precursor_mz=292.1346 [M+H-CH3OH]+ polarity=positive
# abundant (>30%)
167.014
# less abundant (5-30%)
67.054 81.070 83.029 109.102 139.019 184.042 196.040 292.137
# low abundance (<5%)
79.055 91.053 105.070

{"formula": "C17H22FNO4", "fragments": "167.014 C8H4FO3+, 109.102 C8H13+, 67.054 C5H7+", "smiles": "CCCC1(COC)CCCN1C(=O)c1ccc(C(=O)O)cc1F", "name": "3-fluoro-4-[2-(methoxymethyl)-2-propylpyrrolidine-1-carbonyl]benzoic acid", "instrument": "Bruker timsTOF Pro 2", "collision_energy": "20/40/60 eV combined", "ccs": "168.8"}
